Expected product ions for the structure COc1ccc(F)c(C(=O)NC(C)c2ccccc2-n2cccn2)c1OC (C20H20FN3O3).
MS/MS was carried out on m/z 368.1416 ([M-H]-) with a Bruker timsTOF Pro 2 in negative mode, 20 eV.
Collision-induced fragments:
95.028 5
95.032 24
123.027 15
125.041 24
155.050 100
212.080 13
212.086 12
CCS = 187.4
